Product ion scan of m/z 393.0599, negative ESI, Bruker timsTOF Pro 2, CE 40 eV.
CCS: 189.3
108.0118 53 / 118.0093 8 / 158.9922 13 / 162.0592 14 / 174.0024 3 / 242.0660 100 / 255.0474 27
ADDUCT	[M-H]-
FORMULA	C14H19FN2O6S2
FRAGMENTS	255.0474 C7H15N2O4S2-, 242.0660 C11H13FNO2S-, 162.0592 C6H12NO2S-, 158.9922 C6H4FO2S-, 108.0118 C2H6NO2S-
SMILES	c1(S(=O)(=O)N2CCCC(S(=O)(=O)N(C)C)C2)cc(F)cc(C(=O)O)c1
NAME	3-{[3-(dimethylsulfamoyl)piperidin-1-yl]sulfonyl}-5-fluorobenzoic acid
